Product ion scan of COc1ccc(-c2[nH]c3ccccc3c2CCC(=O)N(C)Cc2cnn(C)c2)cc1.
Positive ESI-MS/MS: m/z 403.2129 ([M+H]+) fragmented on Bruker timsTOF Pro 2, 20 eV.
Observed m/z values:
strong (>30%): 95.0606 [C5H7N2+] 321.1604 [C20H21N2O2+] 330.1601 403.2130 [C24H27N4O2+]
medium (5-30%): 236.1076 [C16H14NO+] 250.1231 [C17H16NO+] 307.1444 [C19H19N2O2+]
weak (<5%): 248.1075 [C17H14NO+]
